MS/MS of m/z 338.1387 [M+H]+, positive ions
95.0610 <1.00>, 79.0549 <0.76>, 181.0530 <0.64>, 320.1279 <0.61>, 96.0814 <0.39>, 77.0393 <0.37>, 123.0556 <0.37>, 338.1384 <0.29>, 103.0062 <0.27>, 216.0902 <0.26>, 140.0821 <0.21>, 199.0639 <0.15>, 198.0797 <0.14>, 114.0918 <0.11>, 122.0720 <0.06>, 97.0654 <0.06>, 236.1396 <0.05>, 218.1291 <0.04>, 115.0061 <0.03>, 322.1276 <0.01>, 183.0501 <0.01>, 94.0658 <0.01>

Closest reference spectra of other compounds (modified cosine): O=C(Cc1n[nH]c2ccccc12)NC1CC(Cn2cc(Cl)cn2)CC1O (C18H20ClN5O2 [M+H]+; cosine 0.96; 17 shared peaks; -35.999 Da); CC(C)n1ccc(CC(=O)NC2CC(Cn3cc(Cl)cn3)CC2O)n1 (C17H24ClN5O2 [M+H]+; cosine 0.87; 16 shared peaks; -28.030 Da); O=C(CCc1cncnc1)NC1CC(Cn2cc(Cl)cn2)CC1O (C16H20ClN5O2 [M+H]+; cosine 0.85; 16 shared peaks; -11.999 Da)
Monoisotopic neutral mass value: 337.1306
Which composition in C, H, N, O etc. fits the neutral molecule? C15H20ClN5O2
Peak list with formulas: 181.0530 C9H10ClN2+; 95.0610 C5H7N2+; 79.0549 C6H7+
Single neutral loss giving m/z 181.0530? C6H11N3O2
Which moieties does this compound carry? amide; alcohol; pyrazole; aryl chloride
Report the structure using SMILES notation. Cc1cc(CC(=O)NC2CC(Cn3cc(Cl)cn3)CC2O)n[nH]1
Instrument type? Bruker timsTOF Pro 2
Collision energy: 20/40/60 eV combined
CCS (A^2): 181.4
